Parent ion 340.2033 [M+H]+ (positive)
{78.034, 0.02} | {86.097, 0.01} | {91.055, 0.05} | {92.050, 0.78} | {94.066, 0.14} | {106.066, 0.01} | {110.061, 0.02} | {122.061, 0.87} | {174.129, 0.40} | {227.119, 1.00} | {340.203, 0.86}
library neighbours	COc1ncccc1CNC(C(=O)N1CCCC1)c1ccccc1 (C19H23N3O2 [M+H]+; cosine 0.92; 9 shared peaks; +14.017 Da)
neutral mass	339.1947
candidate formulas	C12H30ClN7S (-3.4 ppm), C20H25N3O2 (+4.0 ppm), C14H30FN3O3S (-9.3 ppm); 27 CHNOPSFCl formulas within 10 ppm
formula	C20H25N3O2
smiles	COc1ncccc1CNC(C(=O)N1CCCCC1)c1ccccc1
instrument	Bruker timsTOF Pro 2
collision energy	stepped 20/40/60 eV
ccs	180.0
